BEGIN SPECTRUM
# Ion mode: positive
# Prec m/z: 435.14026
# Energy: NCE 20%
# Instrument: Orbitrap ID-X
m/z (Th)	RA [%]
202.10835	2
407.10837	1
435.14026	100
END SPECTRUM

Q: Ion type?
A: [M+H]+
Q: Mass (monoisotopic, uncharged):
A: 434.1337
Q: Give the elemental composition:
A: C19H20F2N6O2S
Q: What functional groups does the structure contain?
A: sulfonamide, benzene ring, aryl fluoride
Q: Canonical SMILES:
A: CN(C1CN(c2ccc3nnc(C4CCC4)n3n2)C1)S(=O)(=O)c1cc(F)cc(F)c1
